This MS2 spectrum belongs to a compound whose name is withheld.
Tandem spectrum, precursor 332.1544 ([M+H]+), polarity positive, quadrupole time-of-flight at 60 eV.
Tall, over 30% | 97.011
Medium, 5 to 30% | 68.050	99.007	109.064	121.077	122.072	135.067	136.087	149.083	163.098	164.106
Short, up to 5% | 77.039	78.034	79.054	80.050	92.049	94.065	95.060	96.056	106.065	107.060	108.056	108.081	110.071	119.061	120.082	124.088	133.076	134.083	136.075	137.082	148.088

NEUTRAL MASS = 331.1467
PRECURSOR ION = C16H22N5OS+
FRAGMENTS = 163.098 C8H11N4+; 149.083 C7H9N4+; 136.087 C7H10N3+; 135.067 C6H7N4+; 122.072 C6H8N3+; 121.077 C7H9N2+; 97.011 C5H5S+; 68.050 C4H6N+
FORMULA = C16H21N5OS
RDBE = 9
GROUPS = amide, tertiary amine, thiophene
SMILES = CN(Cc1ccsc1)C(=O)CN1CCn2c(nnc2C2CC2)C1
NAME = 2-{3-cyclopropyl-5H,6H,7H,8H-[1,2,4]triazolo[4,3-a]pyrazin-7-yl}-N-methyl-N-[(thiophen-3-yl)methyl]acetamide
